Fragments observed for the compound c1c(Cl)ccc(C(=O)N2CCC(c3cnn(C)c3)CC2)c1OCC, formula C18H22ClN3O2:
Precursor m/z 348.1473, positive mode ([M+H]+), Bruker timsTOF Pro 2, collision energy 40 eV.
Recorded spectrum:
- ABUNDANT (> 30 %): 154.9900 / 155.0265 / 183.0215
- LESS ABUNDANT (5–30 %): 91.0548 / 119.0498 / 120.0576 / 126.9951 / 127.0315 / 165.0110 / 166.1348
- LOW ABUNDANCE (≤ 5 %): 84.0820 / 99.0002 / 137.0160 / 147.0447
Ion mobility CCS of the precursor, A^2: 186.4
